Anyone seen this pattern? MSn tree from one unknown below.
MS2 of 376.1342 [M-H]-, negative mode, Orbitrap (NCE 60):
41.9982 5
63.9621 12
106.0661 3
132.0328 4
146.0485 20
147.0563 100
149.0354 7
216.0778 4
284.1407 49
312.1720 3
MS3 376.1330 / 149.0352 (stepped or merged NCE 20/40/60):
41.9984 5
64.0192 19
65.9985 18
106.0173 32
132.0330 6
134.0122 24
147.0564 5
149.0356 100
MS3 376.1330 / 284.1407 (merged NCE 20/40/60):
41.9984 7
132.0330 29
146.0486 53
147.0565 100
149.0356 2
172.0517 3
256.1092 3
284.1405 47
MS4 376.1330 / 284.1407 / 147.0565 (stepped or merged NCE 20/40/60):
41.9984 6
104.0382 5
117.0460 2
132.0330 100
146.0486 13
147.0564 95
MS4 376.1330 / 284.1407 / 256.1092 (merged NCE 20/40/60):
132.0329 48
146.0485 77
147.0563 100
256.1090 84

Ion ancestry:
C18H22N3O4S-, minus C2H4O2S gives C16H18N3O2-, minus C8H11NO gives C8H7N2O-
C18H22N3O4S-, minus C2H4O2S gives C16H18N3O2-, minus C2H4 gives C14H14N3O2-
Formula	C18H23N3O4S
Smiles	Cn1c(=O)[nH]c2ccc(C(=O)N3CCS(=O)(=O)C4(CCCCC4)C3)cc21
